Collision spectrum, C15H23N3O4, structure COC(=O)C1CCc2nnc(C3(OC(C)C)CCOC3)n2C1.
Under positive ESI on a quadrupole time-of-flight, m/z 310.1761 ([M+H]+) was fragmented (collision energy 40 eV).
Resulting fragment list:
182.0929:100[C8H12N3O2+] 250.1194:83[C12H16N3O3+] 222.1246:45[C11H16N3O2+] 222.0883:40[C10H12N3O3+] 190.0979:31[C10H12N3O+] 162.1033:28[C9H12N3+] 122.0719:27[C6H8N3+] 150.0669:27[C7H8N3O+] 208.1087:25[C10H14N3O2+] 268.1301:14[C12H18N3O4+] 218.0937:12[C11H12N3O2+] 87.0442:12[C4H7O2+]
CCS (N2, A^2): 169.4
